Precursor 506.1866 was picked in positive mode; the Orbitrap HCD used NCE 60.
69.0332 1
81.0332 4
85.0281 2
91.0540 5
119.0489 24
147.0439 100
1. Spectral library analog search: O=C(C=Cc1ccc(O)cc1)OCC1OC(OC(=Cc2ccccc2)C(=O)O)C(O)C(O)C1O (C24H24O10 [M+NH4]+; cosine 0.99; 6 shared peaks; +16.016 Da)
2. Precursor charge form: [M+NH4]+
3. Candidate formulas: C21H28O13 (-0.4 ppm), C11H25F5N10O2S2 (+0.9 ppm), C16H25N8O8P (-1.1 ppm), C28H26Cl2N4 (-1.4 ppm), C16H22F2N10O4S (+2.8 ppm); 197 CHNOPSFCl formulas within 5 ppm
4. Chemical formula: C21H28O13
5. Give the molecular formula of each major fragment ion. 147.0439 C9H7O2+, 119.0489 C8H7O+, 91.0540 C7H7+, 81.0332 C5H5O+
6. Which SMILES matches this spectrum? C(OC(=O)C=Cc1ccc(O)cc1)C1OC(O)C(OC2OC(CO)C(O)C(O)C2O)C(O)C1O
